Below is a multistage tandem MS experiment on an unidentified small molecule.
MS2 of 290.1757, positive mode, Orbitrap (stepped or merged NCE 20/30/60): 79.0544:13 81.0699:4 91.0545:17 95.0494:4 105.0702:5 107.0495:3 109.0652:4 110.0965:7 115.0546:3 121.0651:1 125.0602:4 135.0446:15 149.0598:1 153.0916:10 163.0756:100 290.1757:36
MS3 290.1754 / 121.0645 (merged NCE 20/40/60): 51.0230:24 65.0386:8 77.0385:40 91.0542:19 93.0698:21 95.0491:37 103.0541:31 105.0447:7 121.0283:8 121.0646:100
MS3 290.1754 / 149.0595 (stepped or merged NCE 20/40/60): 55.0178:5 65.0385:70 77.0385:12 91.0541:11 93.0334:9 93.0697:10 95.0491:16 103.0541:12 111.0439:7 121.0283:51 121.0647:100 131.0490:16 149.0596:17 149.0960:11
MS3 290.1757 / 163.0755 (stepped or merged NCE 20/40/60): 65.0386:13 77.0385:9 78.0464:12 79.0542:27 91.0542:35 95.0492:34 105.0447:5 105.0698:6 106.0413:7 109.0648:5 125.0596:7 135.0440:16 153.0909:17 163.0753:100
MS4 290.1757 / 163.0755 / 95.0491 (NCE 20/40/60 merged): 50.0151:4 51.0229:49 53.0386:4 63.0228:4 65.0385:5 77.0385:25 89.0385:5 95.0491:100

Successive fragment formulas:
C17H24NO3+, minus C9H15NO2 gives C8H9O+
C17H24NO3+, minus C8H15NO gives C9H9O2+
C17H24NO3+, minus C7H13NO gives C10H11O2+, minus C4H4O gives C6H7O+
1. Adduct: [M+H]+
2. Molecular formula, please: C17H23NO3
3. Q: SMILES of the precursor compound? CCOc1cc(C(=O)N2CCC3(CCO3)CC2)ccc1C
